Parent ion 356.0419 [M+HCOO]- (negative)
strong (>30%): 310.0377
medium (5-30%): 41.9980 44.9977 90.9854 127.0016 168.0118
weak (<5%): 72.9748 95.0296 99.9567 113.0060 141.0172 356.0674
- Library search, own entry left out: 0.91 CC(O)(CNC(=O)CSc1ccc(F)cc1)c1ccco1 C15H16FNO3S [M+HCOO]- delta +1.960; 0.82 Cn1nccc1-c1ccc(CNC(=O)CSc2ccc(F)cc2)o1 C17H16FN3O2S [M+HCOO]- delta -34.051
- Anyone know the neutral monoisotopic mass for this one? 311.0450
- Molecular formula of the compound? C14H14FNO2S2
- Annotate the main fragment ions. 168.0118 C7H6NO2S-; 141.0172 C7H6FS-; 127.0016 C6H4FS-; 113.0060 C5H5OS-; 95.0296 C6H4F-; 72.9748 C2HOS-; 41.9980 CNO-
- Assigned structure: O=C(CSc1ccc(F)cc1)NCC(O)c1ccsc1
- Instrument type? Orbitrap ID-X
- Energy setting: merged NCE 15/20/60
